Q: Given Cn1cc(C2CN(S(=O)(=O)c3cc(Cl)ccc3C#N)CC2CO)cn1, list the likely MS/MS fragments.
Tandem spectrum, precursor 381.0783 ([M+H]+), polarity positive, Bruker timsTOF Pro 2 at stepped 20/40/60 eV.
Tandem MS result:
strong (>30%): 95.0604 [C5H7N2+] 381.0784 [C16H18ClN4O3S+]
medium (5-30%): 94.0651 [C6H8N+] 106.0653 [C7H8N+] 121.0765 [C7H9N2+] 133.0759 [C8H9N2+] 135.0921 [C8H11N2+] 135.9953 [C7H3ClN+] 139.0870 [C7H11N2O+] 147.0904 [C9H11N2+] 153.1027 [C8H13N2O+] 162.1028 [C9H12N3+] 163.1100 164.0013 199.9572 [C7H3ClNO2S+] 363.0673 [C16H16ClN4O2S+]
